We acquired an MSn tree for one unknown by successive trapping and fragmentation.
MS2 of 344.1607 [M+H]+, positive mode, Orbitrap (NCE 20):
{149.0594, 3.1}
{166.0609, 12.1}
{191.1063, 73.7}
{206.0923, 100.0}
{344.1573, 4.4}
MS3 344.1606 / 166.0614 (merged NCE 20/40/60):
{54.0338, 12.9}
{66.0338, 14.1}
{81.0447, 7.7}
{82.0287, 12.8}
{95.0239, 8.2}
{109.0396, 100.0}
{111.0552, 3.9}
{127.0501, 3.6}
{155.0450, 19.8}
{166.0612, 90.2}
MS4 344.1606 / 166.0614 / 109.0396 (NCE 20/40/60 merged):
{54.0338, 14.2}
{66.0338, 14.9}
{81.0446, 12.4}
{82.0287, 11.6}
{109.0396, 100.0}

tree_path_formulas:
C18H22N3O4+, minus C11H14O2 gives C7H8N3O2+, minus C2H3NO gives C5H5N2O+
FORMULA	C18H21N3O4
SMILES	COc1ccc(OC)c(C2CCCN2C(=O)c2ccnc(OC)n2)c1
